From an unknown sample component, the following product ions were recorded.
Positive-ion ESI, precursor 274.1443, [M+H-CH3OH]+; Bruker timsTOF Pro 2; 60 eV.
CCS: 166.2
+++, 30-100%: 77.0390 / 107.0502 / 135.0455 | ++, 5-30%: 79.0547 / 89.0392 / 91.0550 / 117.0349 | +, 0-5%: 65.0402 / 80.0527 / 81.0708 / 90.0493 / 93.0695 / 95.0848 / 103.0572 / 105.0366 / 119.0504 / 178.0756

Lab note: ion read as [M+H-CH3OH]+, so M = 274.1443 + 31.0189 = 305.1632 Da.
10 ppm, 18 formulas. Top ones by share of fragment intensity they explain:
C10H23N7O2S -0.5 ppm, 69%
C17H23NO4 +1.7 ppm, 96%
C12H24ClN5O2 +4.5 ppm, 85%
C11H24N5O3P +5.1 ppm, 94%
C10H20FN7O3 +6.8 ppm, 95%
Rather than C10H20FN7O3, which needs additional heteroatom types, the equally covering C17H23NO4 is selected (+1.7 ppm, RDBE 7).
Interpreting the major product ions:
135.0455 C8H7O2+, loss of C8H13NO
107.0502 C7H7O+, loss of C9H13NO2
89.0392 C7H5+, loss of C9H15NO3
79.0547 C6H7+, loss of C10H13NO3
77.0390 C6H5+, loss of C10H15NO3; phenyl
Our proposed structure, COC1CCCC(CC(=O)NCc2cccc(C(=O)O)c2)C1, matches the formula C17H23NO4.
